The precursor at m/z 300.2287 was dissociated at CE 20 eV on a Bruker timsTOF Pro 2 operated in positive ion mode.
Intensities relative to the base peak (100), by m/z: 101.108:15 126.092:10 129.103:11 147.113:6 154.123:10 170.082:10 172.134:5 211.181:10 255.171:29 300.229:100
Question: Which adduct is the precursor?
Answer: [M+H]+
Question: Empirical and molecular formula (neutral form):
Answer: C15H29N3O3
Question: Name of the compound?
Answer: 2-{N-[2-(dimethylamino)ethyl]-1-[1-(2-methylpropyl)pyrrolidin-3-yl]formamido}acetic acid
Question: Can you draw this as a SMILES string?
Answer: CC(C)CN1CCC(C(=O)N(CCN(C)C)CC(=O)O)C1
